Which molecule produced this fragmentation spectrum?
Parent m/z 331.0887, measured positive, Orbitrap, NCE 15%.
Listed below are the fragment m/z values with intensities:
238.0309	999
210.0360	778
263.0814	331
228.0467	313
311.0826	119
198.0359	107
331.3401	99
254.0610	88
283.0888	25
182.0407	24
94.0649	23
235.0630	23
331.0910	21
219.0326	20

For [M+H]+ the neutral molecule weighs 331.0887 - 1.0073 = 330.0814.
Accurate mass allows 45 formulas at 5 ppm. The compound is C17H12F2N2O3 (-0.5 ppm, 12 rings plus double bonds).
Subformula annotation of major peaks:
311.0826 C17H12FN2O3+, loss of hydrogen fluoride (FH)
263.0814 C16H11N2O2+, loss of CH2F2O
238.0309 C11H6F2NO3+, loss of C6H7N
210.0360 C10H6F2NO2+, loss of C7H7NO
198.0359 C9H6F2NO2+, loss of C8H7NO
This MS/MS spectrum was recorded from O=C(CN1C(=O)c2ccccc2C(F)(F)C1=O)Nc1ccccc1, which has the formula C17H12F2N2O3.
